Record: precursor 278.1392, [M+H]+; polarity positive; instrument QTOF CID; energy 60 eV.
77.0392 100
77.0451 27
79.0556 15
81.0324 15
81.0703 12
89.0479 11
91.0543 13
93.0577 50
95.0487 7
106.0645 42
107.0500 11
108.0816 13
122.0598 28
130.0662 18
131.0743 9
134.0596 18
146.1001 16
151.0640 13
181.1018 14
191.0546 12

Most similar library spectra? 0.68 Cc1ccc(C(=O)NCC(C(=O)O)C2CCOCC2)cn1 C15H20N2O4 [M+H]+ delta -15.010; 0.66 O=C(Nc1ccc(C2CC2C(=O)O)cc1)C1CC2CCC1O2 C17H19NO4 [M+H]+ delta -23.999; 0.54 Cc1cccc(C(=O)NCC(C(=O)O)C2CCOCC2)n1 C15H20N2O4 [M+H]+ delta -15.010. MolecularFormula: C15H19NO4. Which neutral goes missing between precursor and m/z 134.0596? C7H12O3. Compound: 2-methyl-4-(2-methyloxane-4-amido)benzoic acid. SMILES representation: Cc1cc(NC(=O)C2CCOC(C)C2)ccc1C(=O)O.
